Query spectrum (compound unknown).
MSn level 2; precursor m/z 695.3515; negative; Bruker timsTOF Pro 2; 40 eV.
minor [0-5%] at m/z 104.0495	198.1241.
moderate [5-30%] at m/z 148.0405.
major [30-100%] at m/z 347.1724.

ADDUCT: [2M-H]-
NEUTRAL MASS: 348.1798
PRECURSOR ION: C34H47N8O8-
FRAGMENTS: 347.1724 C17H23N4O4-; 198.1241 C9H16N3O2-; 148.0405 C8H6NO2-
FORMULA: C17H24N4O4
RDBE: 8
GROUPS: carboxylic acid; amide; urea; pyridine; piperidine
SMILES: CN(C)C(=O)N1CCC(C(=O)NC(Cc2ccncc2)C(=O)O)CC1
NAME: 2-{[1-(dimethylcarbamoyl)piperidin-4-yl]formamido}-3-(pyridin-4-yl)propanoic acid
